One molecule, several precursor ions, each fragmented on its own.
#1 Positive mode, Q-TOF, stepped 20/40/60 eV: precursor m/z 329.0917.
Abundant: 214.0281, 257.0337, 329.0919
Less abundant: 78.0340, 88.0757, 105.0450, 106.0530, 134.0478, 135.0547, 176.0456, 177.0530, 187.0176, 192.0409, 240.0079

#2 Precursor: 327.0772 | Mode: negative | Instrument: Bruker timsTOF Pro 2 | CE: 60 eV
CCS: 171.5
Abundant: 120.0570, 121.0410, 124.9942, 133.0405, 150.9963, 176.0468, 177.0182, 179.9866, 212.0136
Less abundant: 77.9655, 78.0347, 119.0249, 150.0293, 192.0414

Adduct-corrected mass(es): 328.0844 from 329.0917 as [M+H]+, 328.0845 from 327.0772 as [M-H]-.
1. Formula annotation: C12H16N4O5S
2. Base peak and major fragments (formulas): from the [M+H]+ precursor, 257.0337 C8H9N4O4S+, 240.0079 C8H6N3O4S+, 214.0281 C7H8N3O3S+, 176.0456 C8H6N3O2+, 88.0757 C4H10NO+
3. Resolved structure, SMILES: CCC(CO)NS(=O)(=O)c1cnc2c(c1)c(=O)[nH]c(=O)n2C
4. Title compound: N-[(2R)-1-hydroxybutan-2-yl]-1-methyl-2,4-dioxo-1H,2H,3H,4H-pyrido[2,3-d]pyrimidine-6-sulfonamide
